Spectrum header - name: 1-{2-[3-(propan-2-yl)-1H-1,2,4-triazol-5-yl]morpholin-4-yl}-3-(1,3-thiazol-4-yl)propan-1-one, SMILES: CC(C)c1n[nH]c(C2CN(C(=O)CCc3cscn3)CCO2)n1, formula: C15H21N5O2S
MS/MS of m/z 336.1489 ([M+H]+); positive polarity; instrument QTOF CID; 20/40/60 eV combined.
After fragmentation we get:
85.0107: 7, 98.0064: 10 = C4H4NS+, 112.0225: 54 = C5H6NS+, 114.0187: 2, 140.0174: 100 = C6H6NOS+, 142.0132: 5, 197.1396: 4 = C9H17N4O+, 336.1490: 12 = C15H22N5O2S+
CCS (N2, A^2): 170.3
